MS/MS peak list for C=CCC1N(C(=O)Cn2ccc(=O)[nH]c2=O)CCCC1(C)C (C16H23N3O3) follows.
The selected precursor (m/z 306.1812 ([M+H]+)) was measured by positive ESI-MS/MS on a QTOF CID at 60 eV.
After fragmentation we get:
strong (>30%): 82.029 [C4H4NO+]
medium (5-30%): 81.070 [C6H9+] 84.081 [C5H10N+] 95.086 [C7H11+] 96.081 [C6H10N+] 97.089 [C6H11N+] 112.112 [C7H14N+] 125.035 [C5H5N2O2+]
weak (<5%): 67.054 [C5H7+] 77.039 [C6H5+] 79.054 [C6H7+] 93.070 [C7H9+]
Ion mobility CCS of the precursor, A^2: 170.2
